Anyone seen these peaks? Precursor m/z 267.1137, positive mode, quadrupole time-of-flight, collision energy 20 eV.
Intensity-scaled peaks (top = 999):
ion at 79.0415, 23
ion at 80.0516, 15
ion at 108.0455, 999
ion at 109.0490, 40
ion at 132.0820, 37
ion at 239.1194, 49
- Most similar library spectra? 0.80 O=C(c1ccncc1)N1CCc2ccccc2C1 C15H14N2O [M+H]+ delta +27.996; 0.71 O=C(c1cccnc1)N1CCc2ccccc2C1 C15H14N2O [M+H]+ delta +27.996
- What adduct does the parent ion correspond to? [M+H-NH3]+
- Formula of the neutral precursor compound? C16H17N3O2
- Compound: (3S)-2-(2-methyl-1H-pyrrole-3-carbonyl)-1,2,3,4-tetrahydroisoquinoline-3-carboxamide
- Output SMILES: Cc1[nH]ccc1C(=O)N1Cc2ccccc2CC1C(N)=O
